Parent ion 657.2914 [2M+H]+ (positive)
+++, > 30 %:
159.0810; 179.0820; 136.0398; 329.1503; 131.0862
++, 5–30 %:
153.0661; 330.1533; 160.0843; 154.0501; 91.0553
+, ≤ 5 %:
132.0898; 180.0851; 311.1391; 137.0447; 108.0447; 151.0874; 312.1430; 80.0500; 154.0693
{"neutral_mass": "328.1423", "formula": "C18H20N2O4", "precursor_ion": "C36H41N4O8+", "fragments": "329.1503 C18H21N2O4+, 311.1391 C18H19N2O3+, 179.0820 C9H11N2O2+, 159.0810 C11H11O+, 153.0661 C7H9N2O2+, 136.0398 C7H6NO2+, 131.0862 C10H11+, 91.0553 C7H7+", "groups": "carboxylic acid, amide, benzene ring, pyridine", "name": "2-benzyl-3-[(1-methyl-2-oxo-1,2-dihydropyridin-4-yl)formamido]butanoic acid", "smiles": "CC(NC(=O)c1ccn(C)c(=O)c1)C(Cc1ccccc1)C(=O)O", "instrument": "Bruker timsTOF Pro 2", "collision_energy": "60 eV", "ccs": "237.2"}
